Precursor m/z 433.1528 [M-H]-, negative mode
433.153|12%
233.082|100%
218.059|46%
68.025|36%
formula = C23H22N4O5
fragments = 233.082 C13H13O4-; 218.059 C12H10O4-; 68.025 C2H2N3-
rdbe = 15
smiles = COc1cc(OC)c2c(C)c(CC(=O)Nc3ccc(Cn4cncn4)cc3)c(=O)oc2c1
instrument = Orbitrap ID-X
collision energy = NCE 20
